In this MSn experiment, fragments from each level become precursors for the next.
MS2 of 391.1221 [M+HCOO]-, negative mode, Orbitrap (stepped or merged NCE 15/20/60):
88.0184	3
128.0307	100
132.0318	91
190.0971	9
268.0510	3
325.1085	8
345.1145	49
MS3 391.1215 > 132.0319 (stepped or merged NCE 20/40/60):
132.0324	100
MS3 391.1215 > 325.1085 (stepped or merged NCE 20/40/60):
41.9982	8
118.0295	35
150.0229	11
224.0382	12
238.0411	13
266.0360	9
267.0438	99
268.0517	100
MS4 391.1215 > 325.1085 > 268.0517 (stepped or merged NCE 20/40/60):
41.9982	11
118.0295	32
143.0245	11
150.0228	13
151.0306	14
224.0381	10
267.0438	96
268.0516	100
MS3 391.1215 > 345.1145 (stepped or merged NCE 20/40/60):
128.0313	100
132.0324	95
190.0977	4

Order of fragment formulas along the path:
C18H17F2N4O4- -(C11H13F2N2O3)-> C7H4N2O-
C18H17F2N4O4- -(CH3FO2)-> C17H14FN4O2-
C18H17F2N4O4- -(CH2O2)-> C17H15F2N4O2-
FORMULA	C17H16F2N4O2
SMILES	CN(C)Cc1noc2ccc(NC(=O)Nc3c(F)cccc3F)cc12
